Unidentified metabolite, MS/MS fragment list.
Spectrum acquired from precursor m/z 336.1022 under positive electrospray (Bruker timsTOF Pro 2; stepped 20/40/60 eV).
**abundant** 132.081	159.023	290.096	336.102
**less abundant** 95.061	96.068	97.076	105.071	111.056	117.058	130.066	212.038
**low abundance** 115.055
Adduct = [M+H]+
Neutral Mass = 335.0940
Formula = C15H17N3O4S
Rdbe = 9
Groups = carboxylic acid; sulfonamide; benzene ring; pyrazole
Smiles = Cc1c(S(=O)(=O)N2CCc3ccccc3C2C(=O)O)cnn1C
Name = 2-[(1,5-dimethyl-1H-pyrazol-4-yl)sulfonyl]-1,2,3,4-tetrahydroisoquinoline-1-carboxylic acid
